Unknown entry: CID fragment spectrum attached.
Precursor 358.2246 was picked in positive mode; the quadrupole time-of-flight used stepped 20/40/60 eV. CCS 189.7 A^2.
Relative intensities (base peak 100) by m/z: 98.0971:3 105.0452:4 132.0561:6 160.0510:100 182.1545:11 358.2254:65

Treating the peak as [M+H]+ leaves a neutral of 358.2246 - 1.0073 = 357.2173 Da.
formula_candidates=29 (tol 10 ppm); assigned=C19H27N5O2; error=+2.4 ppm; rdbe=9
Annotated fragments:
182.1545 C11H20NO+, loss of C8H8N4O
160.0510 C8H6N3O+, loss of C11H22N2O
132.0561 C7H6N3+, loss of C12H22N2O2
Parts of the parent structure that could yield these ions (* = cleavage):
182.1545 *CC1CCN(C2CCOCC2)CC1
160.0510 *C(=O)c1cnn2ccc(C)nc12
132.0561 *c1cnn2ccc(C)nc12
Hit: 5-methyl-N-{[1-(oxan-4-yl)piperidin-4-yl]methyl}pyrazolo[1,5-a]pyrimidine-3-carboxamide, C19H27N5O2, Cc1ccn2ncc(C(=O)NCC3CCN(C4CCOCC4)CC3)c2n1
